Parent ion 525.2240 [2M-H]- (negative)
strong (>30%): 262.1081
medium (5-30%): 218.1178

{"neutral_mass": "263.1158", "formula": "C14H17NO4", "rdbe": "7", "smiles": "COc1cc(CNC(=O)C2CC2C)ccc1C(=O)O", "instrument": "Bruker timsTOF Pro 2", "collision_energy": "20 eV", "ccs": "230.0"}
